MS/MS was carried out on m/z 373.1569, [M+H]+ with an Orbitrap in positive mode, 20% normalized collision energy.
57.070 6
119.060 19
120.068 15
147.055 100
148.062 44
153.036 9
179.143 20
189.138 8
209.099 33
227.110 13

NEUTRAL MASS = 372.1508
FORMULA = C20H24N2O3S
DIAGNOSTIC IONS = 57.070 = butyl cation
RDBE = 10
GROUPS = lactam, aniline nitrogen, sulfonamide, benzene ring
SMILES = Cc1cc(C(C)(C)C)cc(C)c1S(=O)(=O)N1CC(=O)Nc2ccccc21
NAME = 4-(4-tert-butyl-2,6-dimethylphenyl)sulfonyl-1,3-dihydroquinoxalin-2-one
